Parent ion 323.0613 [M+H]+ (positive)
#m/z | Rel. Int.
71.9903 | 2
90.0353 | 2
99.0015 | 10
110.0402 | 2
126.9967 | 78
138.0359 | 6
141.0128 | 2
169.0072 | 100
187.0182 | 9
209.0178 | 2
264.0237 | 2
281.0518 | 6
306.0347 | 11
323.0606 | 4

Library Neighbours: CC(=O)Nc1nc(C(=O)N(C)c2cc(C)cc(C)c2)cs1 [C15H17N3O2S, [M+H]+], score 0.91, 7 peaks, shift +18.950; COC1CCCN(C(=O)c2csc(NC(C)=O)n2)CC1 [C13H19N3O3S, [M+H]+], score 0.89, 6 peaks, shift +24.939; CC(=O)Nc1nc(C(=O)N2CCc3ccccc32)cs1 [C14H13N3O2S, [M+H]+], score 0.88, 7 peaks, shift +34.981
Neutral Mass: 322.0536
Formula: C13H11FN4O3S
Smiles: CC(=O)Nc1nc(C(=O)Nc2ccc(F)c(C(N)=O)c2)cs1
Instrument: Bruker timsTOF Pro 2
Collision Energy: stepped 20/40/60 eV
Ccs: 181.8
